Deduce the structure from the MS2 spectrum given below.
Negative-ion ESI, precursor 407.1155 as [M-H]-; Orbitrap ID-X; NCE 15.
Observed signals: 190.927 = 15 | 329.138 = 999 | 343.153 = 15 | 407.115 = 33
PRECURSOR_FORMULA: C20H23O7S-. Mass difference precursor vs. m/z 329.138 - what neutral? CH2O2S. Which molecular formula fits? C20H24O7S. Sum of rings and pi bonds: 9. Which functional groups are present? carboxylic acid; benzene ring. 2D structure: C(c1ccc(OCCc2ccc(OS(C)(=O)=O)cc2)cc1)C(OCC)C(=O)O. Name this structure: Tesaglitazar.
